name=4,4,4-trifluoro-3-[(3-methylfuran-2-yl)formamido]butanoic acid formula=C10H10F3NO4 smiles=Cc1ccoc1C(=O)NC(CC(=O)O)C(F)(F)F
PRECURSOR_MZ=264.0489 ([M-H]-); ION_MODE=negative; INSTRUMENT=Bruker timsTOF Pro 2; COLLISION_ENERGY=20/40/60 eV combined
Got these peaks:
81.035 / 4, 124.040 / 84, 132.045 / 7, 139.001 / 10, 160.040 / 14, 180.047 / 25, 200.053 / 100, 264.049 / 47
Ion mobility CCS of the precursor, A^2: 152.6
